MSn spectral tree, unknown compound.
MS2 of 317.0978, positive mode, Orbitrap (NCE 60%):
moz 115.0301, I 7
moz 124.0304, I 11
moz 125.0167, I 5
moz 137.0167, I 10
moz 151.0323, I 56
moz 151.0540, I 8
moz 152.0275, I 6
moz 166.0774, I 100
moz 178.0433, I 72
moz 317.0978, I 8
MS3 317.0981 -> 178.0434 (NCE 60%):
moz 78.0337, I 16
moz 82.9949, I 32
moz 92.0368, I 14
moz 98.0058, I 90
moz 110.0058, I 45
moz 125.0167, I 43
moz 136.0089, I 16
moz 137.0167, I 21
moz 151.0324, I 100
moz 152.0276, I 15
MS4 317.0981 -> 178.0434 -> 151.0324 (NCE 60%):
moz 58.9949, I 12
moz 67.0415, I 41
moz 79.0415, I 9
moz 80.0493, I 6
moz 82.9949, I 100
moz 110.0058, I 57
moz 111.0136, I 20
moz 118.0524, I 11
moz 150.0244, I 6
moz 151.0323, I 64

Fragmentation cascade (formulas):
C14H14FN6S+ -(C6H6FN3)-> C8H8N3S+ -(CHN)-> C7H7N2S+
Q: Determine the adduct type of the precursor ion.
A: [M+H]+
Q: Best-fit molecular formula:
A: C14H13FN6S
Q: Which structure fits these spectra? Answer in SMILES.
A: Fc1cnc(N2CCN(c3nc4cnccc4s3)CC2)nc1
